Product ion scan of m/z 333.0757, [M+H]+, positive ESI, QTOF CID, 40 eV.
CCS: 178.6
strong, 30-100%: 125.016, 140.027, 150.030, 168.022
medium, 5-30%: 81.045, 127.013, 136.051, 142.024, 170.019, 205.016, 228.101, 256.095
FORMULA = C15H13ClN4O3
FRAGMENTS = 168.022 C8H7ClNO+; 150.030 C6H4N3O2+; 140.027 C7H7ClN+; 136.051 C6H6N3O+; 125.016 C7H6Cl+
DIAGNOSTIC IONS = 125.016 = chlorobenzyl
SMILES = Cc1c(Cl)cccc1NC(=O)c1nn(C)c(=O)c2noc(C)c12
NAME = N-(3-chloro-2-methylphenyl)-3,6-dimethyl-7-oxo-6H,7H-[1,2]oxazolo[3,4-d]pyridazine-4-carboxamide
